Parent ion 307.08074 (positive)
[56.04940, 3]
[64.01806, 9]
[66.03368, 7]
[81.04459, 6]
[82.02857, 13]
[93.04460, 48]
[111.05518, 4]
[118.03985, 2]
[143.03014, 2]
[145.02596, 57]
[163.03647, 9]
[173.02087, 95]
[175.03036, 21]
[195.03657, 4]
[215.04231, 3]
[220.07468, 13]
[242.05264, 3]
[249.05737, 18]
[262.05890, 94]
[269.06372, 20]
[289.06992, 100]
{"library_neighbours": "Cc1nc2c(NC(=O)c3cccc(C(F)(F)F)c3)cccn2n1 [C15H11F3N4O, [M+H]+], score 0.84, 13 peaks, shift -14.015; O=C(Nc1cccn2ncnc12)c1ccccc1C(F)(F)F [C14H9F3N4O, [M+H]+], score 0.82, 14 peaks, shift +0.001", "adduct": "[M+H]+", "formula": "C14H9F3N4O", "groups": "amide, benzene ring, pyridine, trifluoromethyl", "name": "N-{[1,2,4]TRIAZOLO[4,3-A]PYRIDIN-8-YL}-3-(TRIFLUOROMETHYL)BENZAMIDE", "smiles": "O=C(Nc1cccn2cnnc12)c1cccc(C(F)(F)F)c1", "instrument": "Orbitrap ID-X", "collision_energy": "NCE 60"}
